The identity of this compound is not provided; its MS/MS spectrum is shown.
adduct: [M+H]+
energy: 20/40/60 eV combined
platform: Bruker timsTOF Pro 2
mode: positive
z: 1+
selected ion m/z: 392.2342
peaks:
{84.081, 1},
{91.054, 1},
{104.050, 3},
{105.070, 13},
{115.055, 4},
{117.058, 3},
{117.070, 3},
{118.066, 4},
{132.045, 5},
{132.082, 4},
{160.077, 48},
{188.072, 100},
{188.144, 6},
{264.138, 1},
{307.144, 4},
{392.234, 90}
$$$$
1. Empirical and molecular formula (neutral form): C24H29N3O2
2. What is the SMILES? N(Cc1ccccc1CN1CCCCC1)C(=O)c1cccc(N2CCCC2=O)c1
